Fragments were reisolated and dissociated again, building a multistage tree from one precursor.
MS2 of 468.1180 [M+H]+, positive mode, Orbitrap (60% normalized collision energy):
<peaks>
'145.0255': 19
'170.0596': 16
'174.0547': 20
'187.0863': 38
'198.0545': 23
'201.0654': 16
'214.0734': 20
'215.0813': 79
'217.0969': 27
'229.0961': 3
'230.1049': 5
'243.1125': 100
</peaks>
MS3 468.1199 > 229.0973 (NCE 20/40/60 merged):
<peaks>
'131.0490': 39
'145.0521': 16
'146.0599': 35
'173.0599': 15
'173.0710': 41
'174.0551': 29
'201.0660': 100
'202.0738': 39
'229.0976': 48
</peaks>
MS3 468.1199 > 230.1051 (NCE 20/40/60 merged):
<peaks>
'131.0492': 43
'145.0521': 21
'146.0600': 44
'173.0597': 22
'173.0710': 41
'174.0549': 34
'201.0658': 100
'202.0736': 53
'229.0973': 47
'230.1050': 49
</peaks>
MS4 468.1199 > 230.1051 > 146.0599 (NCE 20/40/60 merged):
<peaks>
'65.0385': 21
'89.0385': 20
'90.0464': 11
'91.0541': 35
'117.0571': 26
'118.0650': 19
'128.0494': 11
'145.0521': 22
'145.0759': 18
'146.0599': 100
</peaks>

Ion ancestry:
C21H21F3N3O4S+ -(C8H8F3NO2S)-> C13H13N2O2+
C21H21F3N3O4S+ -(C8H7F3NO2S)-> C13H14N2O2+
1. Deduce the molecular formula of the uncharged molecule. C21H20F3N3O4S
2. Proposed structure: CCOc1ccc(-c2ccc(=O)n(CCNS(=O)(=O)c3ccccc3C(F)(F)F)n2)cc1
